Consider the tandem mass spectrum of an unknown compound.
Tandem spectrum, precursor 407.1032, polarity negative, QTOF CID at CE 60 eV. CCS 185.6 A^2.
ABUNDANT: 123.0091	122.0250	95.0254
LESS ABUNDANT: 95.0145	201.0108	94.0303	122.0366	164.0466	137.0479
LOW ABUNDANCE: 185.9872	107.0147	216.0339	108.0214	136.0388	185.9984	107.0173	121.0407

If [M-H]- is correct, the neutral compound is 407.1032 + 1.0073 = 408.1105 Da.
Accurate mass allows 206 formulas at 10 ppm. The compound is C17H20N4O6S (+0.3 ppm, 10 rings plus double bonds).
Main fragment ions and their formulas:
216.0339 C8H10NO4S-, loss of C9H9N3O2
164.0466 C7H6N3O2-, loss of C10H13NO4S
122.0366 C5H4N3O-, loss of C12H15NO5S
108.0214 C4H2N3O-, loss of C13H17NO5S
95.0254 C4H3N2O-, loss of C13H16N2O5S
94.0303 C5H4NO-, loss of C12H15N3O5S
This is 6-[4-(3,4-dimethoxybenzenesulfonyl)piperazine-1-carbonyl]-2,3-dihydropyridazin-3-one (C17H20N4O6S): COc1ccc(S(=O)(=O)N2CCN(C(=O)c3ccc(=O)[nH]n3)CC2)cc1OC
